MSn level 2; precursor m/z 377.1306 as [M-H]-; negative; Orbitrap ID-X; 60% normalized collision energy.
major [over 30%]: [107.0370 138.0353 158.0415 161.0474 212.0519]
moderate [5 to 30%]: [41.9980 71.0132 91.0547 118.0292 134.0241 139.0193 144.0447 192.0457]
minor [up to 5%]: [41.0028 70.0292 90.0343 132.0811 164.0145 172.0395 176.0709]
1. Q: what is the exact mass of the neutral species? 378.1391
2. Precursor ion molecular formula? C19H19F2N2O4-
3. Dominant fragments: 161.0474 C9H7NO2-, 144.0447 C9H6NO-, 134.0241 C7H4NO2-, 118.0292 C7H4NO-, 107.0370 C6H5NO-, 91.0547 C7H7-, 71.0132 C3H3O2-, 41.9980 CNO-
4. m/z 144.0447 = C9H6NO-
5. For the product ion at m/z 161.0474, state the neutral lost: C10H12F2NO2
6. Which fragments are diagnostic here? 41.9980 = cyanate
7. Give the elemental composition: C19H20F2N2O4
8. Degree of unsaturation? 10
9. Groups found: carboxylic acid; amide; secondary amine; benzene ring
10. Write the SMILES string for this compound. O=C(CC(NCCc1ccccc1)C(=O)O)Nc1ccc(OC(F)F)cc1
